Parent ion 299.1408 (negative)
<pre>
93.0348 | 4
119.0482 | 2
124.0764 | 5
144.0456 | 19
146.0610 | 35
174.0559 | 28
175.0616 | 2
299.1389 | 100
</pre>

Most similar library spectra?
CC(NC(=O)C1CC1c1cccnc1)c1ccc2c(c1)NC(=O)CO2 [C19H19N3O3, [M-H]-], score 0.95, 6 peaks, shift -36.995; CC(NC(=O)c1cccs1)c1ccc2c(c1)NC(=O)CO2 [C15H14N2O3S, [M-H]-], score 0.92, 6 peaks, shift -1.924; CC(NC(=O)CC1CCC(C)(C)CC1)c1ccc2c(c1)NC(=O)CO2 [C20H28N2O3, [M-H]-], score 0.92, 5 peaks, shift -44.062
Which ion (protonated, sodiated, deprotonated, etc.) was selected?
[M-H]-
State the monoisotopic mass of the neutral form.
300.1474
Possible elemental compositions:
C10H20N8OS (0.0 ppm), C17H20N2O3 (+2.3 ppm), C13H26ClFO4 (-7.6 ppm), C17H23ClF2 (+8.1 ppm), C11H25ClN2O5 (+9.6 ppm); 32 CHNOPSFCl formulas within 10 ppm
Give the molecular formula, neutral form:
C17H20N2O3
Composition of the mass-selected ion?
C17H19N2O3-
For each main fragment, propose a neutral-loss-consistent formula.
174.0559 C10H8NO2-, 146.0610 C9H8NO-, 144.0456 C9H6NO-, 124.0764 C7H10NO-, 93.0348 C6H5O-
How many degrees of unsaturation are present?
9
Predicted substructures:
amide, lactam, benzene ring
What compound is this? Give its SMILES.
CC(NC(=O)CC1C=CCC1)c1ccc2c(c1)NC(=O)CO2
Instrument:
Bruker timsTOF Pro 2
Energy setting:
stepped 20/40/60 eV
CCS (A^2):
184.1
